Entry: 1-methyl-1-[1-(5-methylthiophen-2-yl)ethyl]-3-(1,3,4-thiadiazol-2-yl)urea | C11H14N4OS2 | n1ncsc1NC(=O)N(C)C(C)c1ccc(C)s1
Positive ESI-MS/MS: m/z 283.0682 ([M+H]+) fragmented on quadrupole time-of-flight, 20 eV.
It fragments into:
abundant (above 30% of base peak) at m/z 102.0124 [C2H4N3S+],125.0424 [C7H9S+],159.0341 [C4H7N4OS+].
less abundant (5-30%) at m/z 127.9919 [C3H2N3OS+],283.0686 [C11H15N4OS2+].
low abundance (below 5%) at m/z 97.0108 [C5H5S+],185.0493 [C6H9N4OS+].
